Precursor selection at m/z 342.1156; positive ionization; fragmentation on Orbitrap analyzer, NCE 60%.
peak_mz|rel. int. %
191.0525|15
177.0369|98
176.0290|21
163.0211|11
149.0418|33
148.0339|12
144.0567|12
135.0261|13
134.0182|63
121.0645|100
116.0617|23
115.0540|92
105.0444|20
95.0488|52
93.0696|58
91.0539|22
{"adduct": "[M+H]+", "formula": "C19H19NO3S", "groups": "amide; benzene ring; furan; thiophene", "smiles": "CC(Oc1ccccc1)C(=O)NCCc1ccc(-c2ccoc2)s1"}
